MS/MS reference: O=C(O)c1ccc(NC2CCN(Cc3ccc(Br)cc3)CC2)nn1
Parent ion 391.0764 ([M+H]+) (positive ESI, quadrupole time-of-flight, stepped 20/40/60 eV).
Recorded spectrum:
strong (>30%): 168.9652 [C7H6Br+]
medium (5-30%): 391.0777 [C17H20BrN4O2+] 347.0871 [C16H20BrN4+] 264.0133 252.0384 [C12H15BrN+] 250.0231 [C12H13BrN+] 90.0466 [C7H6+]
CCS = 183.3
